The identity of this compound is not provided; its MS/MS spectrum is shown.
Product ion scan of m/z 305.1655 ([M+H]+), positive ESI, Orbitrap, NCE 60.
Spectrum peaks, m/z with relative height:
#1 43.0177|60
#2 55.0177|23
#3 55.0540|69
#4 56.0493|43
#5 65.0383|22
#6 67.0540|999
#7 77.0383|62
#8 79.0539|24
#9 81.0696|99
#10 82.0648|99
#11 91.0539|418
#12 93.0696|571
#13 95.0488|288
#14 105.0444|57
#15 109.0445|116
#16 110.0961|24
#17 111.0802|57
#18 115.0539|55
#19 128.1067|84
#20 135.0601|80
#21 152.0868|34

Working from [M+H]+: M = 305.1655 - 1.0073 = 304.1582 Da.
For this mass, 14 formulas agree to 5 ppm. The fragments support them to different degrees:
C17H21FN2O2 -1.6 ppm, 100%
C20H20N2O +2.2 ppm, 93%
C18H25O2P -3.3 ppm, 84%
C10H18F2N8O +3.5 ppm, 98%
C12H24N4O3S +4.3 ppm, 90%
The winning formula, C17H21FN2O2, shows a -1.6 ppm deviation and RDBE 8.
Fragment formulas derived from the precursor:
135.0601 C9H8F+, loss of C8H14N2O2
128.1067 C7H14NO+, loss of C10H8FNO
109.0445 C7H6F+, loss of C10H16N2O2; fluorobenzyl
95.0488 C6H7O+, loss of C11H15FN2O
93.0696 C7H9+, loss of C10H13FN2O2
91.0539 C7H7+, loss of C10H15FN2O2; benzyl/tropylium
82.0648 C5H8N+, loss of C12H14FNO2
81.0696 C6H9+, loss of C11H13FN2O2
67.0540 C5H7+, loss of C12H15FN2O2
The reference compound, O=C(NC1CC1c1cccc(F)c1)N1C2CCC1C(CO)C2, has the formula C17H21FN2O2.
